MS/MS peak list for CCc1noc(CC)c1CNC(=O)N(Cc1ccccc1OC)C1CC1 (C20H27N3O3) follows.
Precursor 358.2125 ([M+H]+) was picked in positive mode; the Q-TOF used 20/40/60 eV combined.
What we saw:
91.0546	63	C7H7+
93.0705	7	C7H9+
121.0655	100	C8H9O+
178.1232	2	C11H16NO+
358.2139	4	C20H28N3O3+
Collision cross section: 186.2
